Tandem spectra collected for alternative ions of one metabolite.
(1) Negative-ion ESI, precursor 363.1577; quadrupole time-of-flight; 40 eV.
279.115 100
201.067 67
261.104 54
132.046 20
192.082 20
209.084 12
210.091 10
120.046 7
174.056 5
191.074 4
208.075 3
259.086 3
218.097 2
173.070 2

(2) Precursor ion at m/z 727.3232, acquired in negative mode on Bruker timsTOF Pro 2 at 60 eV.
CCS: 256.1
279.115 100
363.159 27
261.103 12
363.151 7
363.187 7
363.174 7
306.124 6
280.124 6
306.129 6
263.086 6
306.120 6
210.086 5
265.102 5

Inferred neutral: 364.1650 from 363.1577 as [M-H]-, 364.1652 from 727.3232 as [2M-H]-
FORMULA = C19H20N6O2
FRAGMENTS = from the [M-H]- precursor, 279.115 C17H15N2O2-; 261.104 C17H13N2O-; 201.067 C11H9N2O2-; 192.082 C14H10N-; 132.046 C8H6NO-
NAME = 3-benzamido-4-methyl-N-[1-(1-methyl-1H-1,2,3,4-tetrazol-5-yl)ethyl]benzamide
SMILES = c1(C(=O)Nc2cc(C(=O)NC(C)c3nnnn3C)ccc2C)ccccc1
